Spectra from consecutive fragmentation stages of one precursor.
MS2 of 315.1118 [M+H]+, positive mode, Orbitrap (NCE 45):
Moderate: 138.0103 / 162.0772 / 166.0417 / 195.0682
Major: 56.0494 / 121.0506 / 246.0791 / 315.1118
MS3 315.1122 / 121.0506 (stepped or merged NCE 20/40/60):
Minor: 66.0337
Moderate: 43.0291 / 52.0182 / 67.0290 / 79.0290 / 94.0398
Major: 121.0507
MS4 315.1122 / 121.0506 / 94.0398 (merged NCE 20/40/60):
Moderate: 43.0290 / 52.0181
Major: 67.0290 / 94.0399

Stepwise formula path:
C15H16ClN6+, minus C10H11ClN2 gives C5H5N4+, minus CHN gives C4H4N3+
Formula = C15H15ClN6
Smiles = Clc1ccc(N2CCN(c3ccc4nncn4n3)CC2)cc1
